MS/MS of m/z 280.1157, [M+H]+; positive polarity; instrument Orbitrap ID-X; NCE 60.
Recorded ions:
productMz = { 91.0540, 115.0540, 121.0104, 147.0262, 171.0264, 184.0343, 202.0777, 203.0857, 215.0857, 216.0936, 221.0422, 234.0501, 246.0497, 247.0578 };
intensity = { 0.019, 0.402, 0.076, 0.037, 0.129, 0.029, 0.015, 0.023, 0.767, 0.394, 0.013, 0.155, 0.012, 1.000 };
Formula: C18H17NS
Smiles: CNCc1ccccc1Sc1cccc2ccccc12
Name: IFN alpha-IFNAR-IN-1
